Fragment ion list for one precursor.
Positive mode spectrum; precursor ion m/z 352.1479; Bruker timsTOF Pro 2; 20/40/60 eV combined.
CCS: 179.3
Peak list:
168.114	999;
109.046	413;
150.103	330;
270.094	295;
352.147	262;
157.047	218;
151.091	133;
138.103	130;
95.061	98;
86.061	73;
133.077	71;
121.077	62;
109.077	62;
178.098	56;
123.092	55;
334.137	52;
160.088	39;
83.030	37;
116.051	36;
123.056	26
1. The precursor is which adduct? [M+H]+
2. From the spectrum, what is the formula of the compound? C17H19F2N3O3
3. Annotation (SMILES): Cn1cc(C2OCCC2NC(=O)Cc2ccccc2OC(F)F)cn1
